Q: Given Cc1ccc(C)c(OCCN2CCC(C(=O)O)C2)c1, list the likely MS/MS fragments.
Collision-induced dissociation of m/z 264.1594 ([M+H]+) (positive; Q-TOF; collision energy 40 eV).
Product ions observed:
{68.049, 58}
{69.021, 40}
{69.034, 83}
{70.065, 121}
{77.039, 41}
{79.054, 55}
{87.032, 204}
{94.066, 113}
{96.082, 999}
{98.060, 48}
{98.097, 45}
{105.071, 76}
{115.064, 40}
{124.076, 167}
{142.087, 781}
{149.097, 46}
